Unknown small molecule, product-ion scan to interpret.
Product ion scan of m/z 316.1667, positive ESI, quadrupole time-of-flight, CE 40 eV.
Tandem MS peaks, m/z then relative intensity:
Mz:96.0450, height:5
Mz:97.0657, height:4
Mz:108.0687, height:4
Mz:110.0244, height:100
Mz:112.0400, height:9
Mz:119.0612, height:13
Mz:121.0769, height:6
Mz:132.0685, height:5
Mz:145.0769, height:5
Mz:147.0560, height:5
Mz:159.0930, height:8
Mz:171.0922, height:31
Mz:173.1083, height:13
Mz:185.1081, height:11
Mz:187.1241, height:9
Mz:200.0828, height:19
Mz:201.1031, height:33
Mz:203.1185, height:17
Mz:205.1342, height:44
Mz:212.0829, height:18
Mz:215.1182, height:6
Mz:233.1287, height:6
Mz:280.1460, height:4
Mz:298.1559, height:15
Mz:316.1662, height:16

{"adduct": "[M+H]+", "formula": "C17H21N3O3", "smiles": "Cc1ocnc1C(=O)Nc1ccccc1N1CCC(CO)CC1"}
